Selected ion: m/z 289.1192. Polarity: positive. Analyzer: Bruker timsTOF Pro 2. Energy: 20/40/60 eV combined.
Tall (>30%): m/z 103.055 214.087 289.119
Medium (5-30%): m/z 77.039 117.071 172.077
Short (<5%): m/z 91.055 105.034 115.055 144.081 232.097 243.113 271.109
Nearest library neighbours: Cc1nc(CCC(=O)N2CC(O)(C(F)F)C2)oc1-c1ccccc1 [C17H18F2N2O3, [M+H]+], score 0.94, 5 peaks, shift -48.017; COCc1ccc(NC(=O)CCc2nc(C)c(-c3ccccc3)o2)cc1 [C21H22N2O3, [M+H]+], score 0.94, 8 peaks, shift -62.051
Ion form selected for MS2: [M+H]+
Possible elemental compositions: C8H22ClN4O3P (+0.4 ppm), C15H16N2O4 (+3.2 ppm), C13H21FN2S2 (-3.8 ppm), C10H16F4N2O3 (+7.7 ppm); 37 CHNOPSFCl formulas within 10 ppm
Neutral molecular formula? C15H16N2O4
Assigned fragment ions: 214.087 C13H12NO2+, 172.077 C11H10NO+, 77.039 C6H5+
Structurally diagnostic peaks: 77.039 = phenyl
Ring/double-bond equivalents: 9
Suggested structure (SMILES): c1ccccc1-c1oc(CCC(=O)NCC(=O)O)nc1C
Exam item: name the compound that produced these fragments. 2-[3-(4-methyl-5-phenyl-1,3-oxazol-2-yl)propanamido]acetic acid
